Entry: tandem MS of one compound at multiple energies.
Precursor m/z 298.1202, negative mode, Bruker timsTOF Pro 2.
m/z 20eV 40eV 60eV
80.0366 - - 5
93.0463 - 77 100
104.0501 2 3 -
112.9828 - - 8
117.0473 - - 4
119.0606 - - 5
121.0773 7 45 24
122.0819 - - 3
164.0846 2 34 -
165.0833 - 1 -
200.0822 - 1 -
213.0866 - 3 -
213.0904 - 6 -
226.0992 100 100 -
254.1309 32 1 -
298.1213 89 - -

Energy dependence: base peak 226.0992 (C13H12N3O-) at low CE -> 93.0463 (C5H5N2-) at high CE.
adduct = [M-H]-
fragments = 254.1309 C15H16N3O-, 226.0992 C13H12N3O-, 164.0846 C8H10N3O-, 121.0773 C7H9N2-, 93.0463 C5H5N2-
formula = C16H17N3O3
smiles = O=C(O)c1cccc(CNC(=O)c2cnc3n2CCCC3)c1
